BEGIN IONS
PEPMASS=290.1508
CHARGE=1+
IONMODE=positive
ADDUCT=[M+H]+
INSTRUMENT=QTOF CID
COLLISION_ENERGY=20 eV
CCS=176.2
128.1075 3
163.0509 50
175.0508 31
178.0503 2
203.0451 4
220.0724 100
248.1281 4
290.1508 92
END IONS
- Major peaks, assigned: 220.0724 C10H10N3O3+, 203.0451 C10H7N2O3+, 175.0508 C9H7N2O2+, 163.0509 C8H7N2O2+
- The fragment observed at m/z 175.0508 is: C9H7N2O2+
- Single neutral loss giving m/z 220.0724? C5H10
- Candidate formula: C15H19N3O3
- Translate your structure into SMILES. CCC(CC)NC(=O)COc1ccc(-c2nnco2)cc1
- Chemical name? 2-[4-(1,3,4-oxadiazol-2-yl)phenoxy]-N-(pentan-3-yl)acetamide
